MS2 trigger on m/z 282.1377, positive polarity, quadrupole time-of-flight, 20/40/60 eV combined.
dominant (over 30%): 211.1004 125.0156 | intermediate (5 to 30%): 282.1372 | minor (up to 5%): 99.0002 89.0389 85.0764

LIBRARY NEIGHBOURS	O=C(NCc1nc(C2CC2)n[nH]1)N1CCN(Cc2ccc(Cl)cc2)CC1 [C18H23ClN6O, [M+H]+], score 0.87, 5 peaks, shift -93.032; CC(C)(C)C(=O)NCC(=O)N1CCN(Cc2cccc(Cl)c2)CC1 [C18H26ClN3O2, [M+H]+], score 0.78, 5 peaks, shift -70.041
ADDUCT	[M+H]+
CANDIDATE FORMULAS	C9H17F2N5O3 (+1.7 ppm), C14H20ClN3O (+3.3 ppm), C12H24FNOS2 (+7.4 ppm), C17H16FN3 (-8.5 ppm), C11H24ClN3OS (-8.7 ppm); 19 CHNOPSFCl formulas within 10 ppm
FORMULA	C14H20ClN3O
FRAGMENTS	211.1004 C11H16ClN2+; 125.0156 C7H6Cl+; 89.0389 C7H5+; 85.0764 C4H9N2+
DIAGNOSTIC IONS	125.0156 = chlorobenzyl
GROUPS	amide; primary amine; tertiary amine; benzene ring; piperazine; aryl chloride
SMILES	CC(N)C(=O)N1CCN(Cc2cccc(Cl)c2)CC1
